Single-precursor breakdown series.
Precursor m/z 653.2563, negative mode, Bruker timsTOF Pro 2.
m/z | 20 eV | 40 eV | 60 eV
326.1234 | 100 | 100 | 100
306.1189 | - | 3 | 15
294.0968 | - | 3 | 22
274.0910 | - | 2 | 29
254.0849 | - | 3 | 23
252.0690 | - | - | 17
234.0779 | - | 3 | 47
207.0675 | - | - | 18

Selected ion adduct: [2M-H]-. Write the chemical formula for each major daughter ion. 326.1234 C14H15F3N5O-; 294.0968 C13H11F3N5-; 274.0910 C13H10F2N5-; 254.0849 C13H9FN5-. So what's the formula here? C14H16F3N5O. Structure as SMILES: COC1CC(c2ncn[nH]2)N(Cc2ccc(C(F)(F)F)cn2)C1.
